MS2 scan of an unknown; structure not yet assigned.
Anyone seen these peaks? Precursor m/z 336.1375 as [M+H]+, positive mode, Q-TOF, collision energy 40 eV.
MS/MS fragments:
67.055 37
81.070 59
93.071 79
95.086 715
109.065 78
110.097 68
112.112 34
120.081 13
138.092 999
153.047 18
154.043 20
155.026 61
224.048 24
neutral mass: 335.1288
precursor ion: C18H23ClNO3+
fragments: 138.092 C8H12NO+; 110.097 C7H12N+; 109.065 C7H9O+; 95.086 C7H11+; 93.071 C7H9+
formula: C18H22ClNO3
rdbe: 8
groups: carboxylic acid; amide; benzene ring; pyrrolidine; aryl chloride
smiles: CC(CC(=O)N1CCC2CCCC21)(C(=O)O)c1ccc(Cl)cc1
